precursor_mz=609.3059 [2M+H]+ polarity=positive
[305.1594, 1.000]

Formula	C13H19F3N4O
Instrument	Bruker timsTOF Pro 2
Collision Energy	20 eV
Ccs	238.2
